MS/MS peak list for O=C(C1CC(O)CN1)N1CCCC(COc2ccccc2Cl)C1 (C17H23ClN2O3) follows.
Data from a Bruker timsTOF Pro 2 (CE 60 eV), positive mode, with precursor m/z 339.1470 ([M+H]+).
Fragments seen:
68.0500 219 C4H6N+
79.0553 24 C6H7+
84.0814 88 C5H10N+
86.0607 999 C4H8NO+
98.0966 169 C6H12N+
141.0102 42 C7H6ClO+
226.1006 45 C12H17ClNO+
CCS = 173.7
